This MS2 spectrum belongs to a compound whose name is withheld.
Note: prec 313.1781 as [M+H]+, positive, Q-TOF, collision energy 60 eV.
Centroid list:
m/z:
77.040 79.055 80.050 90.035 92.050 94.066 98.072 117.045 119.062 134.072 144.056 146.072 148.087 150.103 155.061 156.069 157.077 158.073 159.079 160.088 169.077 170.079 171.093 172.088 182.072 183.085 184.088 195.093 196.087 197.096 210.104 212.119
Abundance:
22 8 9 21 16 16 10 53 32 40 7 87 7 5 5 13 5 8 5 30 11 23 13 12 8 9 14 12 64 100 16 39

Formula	C16H20N6O
Smiles	Cc1ccc(C#N)c(N2CCCC(O)(Cc3nncn3C)C2)n1
